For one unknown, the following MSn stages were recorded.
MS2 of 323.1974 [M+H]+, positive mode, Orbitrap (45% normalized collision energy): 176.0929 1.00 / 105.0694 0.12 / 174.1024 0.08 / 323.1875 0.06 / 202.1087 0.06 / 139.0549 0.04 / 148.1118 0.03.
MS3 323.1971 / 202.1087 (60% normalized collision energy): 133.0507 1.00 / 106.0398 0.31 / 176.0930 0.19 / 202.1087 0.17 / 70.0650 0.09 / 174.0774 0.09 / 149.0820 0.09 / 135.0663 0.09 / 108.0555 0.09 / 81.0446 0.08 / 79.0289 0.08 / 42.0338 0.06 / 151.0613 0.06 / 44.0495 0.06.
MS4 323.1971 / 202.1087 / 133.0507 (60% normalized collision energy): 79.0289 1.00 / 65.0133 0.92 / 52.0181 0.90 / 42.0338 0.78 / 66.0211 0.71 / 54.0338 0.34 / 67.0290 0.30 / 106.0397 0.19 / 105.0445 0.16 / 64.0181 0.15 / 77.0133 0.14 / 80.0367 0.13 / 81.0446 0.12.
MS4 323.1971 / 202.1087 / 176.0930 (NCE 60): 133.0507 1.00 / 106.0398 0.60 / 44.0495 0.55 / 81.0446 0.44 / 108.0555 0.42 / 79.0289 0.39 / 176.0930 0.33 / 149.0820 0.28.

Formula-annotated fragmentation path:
C18H23N6+, minus C8H11N gives C10H12N5+, minus C4H7N gives C6H5N4+
C18H23N6+, minus C8H11N gives C10H12N5+, minus C2H2 gives C8H10N5+
FORMULA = C18H22N6
SMILES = Cn1cnc2c(N3CCN(CCc4ccccc4)CC3)ncnc21
